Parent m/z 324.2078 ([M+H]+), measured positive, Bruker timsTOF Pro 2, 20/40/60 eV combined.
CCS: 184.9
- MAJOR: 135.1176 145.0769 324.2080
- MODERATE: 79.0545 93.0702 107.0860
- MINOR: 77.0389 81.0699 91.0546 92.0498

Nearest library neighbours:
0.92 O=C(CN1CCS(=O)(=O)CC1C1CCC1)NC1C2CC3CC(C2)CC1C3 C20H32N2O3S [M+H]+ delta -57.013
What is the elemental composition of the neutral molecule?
C20H25N3O
Are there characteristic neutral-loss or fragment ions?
77.0389 = phenyl
Structure, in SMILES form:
CC(NC(=O)C12CC3CC(CC(C3)C1)C2)c1nc2ccccc2[nH]1
